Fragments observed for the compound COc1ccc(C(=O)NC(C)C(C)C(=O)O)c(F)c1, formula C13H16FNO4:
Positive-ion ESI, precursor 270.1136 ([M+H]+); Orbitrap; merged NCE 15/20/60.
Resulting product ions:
mz:153.035 ab:1.000 C8H6FO2+, mz:252.103 ab:0.413 C13H15FNO3+, mz:196.077 ab:0.245 C10H11FNO2+, mz:110.016 ab:0.124 C6H3FO+, mz:113.040 ab:0.089 C6H6FO+, mz:270.114 ab:0.081 C13H17FNO4+, mz:55.054 ab:0.077 C4H7+, mz:95.049 ab:0.070, mz:97.045 ab:0.051 C6H6F+, mz:83.049 ab:0.042 C5H7O+, mz:100.076 ab:0.042 C5H10NO+
